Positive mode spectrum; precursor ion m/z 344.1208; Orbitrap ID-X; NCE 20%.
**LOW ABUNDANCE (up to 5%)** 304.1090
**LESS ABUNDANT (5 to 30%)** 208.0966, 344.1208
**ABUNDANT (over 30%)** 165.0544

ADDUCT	[M+H]+
CANDIDATE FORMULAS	C11H15F2N9S (-1.2 ppm), C12H21Cl2F2N5 (-2.0 ppm), C15H16F3N3O3 (-2.5 ppm), C10H22FN5O3S2 (-3.7 ppm), C13H15F6N3O (+4.6 ppm); 37 CHNOPSFCl formulas within 5 ppm
FORMULA	C15H16F3N3O3
FRAGMENTS	208.0966 C11H14NO3+; 165.0544 C9H9O3+
SMILES	COc1cc(OC)cc(C(=O)NCCn2ccc(C(F)(F)F)n2)c1
